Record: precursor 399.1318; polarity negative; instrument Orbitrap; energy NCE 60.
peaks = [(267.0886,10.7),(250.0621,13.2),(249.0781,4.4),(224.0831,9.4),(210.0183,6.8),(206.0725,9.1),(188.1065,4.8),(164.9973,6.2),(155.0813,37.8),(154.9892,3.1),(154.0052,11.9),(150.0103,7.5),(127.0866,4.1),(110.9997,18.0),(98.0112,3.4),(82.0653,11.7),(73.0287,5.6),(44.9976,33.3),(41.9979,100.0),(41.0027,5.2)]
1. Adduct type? [M+HCOO]-
2. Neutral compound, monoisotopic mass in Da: 354.1346
3. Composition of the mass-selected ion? C18H24ClN2O6-
4. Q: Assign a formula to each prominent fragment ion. 155.0813 C7H11N2O2-, 44.9976 CHO2-, 41.9979 CNO-
5. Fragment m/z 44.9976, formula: CHO2-
6. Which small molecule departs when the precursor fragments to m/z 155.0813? C11H13ClO4
7. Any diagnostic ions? 41.9979 = cyanate
8. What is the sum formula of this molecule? C17H23ClN2O4
9. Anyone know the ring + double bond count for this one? 7
10. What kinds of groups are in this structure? ester, amide, methoxy, benzene ring, aryl chloride
11. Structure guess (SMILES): COC(=O)CCNC(=O)C(CC(C)C)NC(=O)c1ccc(Cl)cc1
